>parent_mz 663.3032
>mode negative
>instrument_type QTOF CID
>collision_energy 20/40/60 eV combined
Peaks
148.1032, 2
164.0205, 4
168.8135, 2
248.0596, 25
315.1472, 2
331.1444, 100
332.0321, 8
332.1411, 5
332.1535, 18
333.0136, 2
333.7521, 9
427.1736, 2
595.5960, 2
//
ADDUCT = [2M-H]-
FORMULA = C18H24N2O2S
PRECURSOR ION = C36H47N4O4S2-
SMILES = C1CCCCC1Sc1ccc(NC(=O)C2CCC(=O)N2)c(C)c1
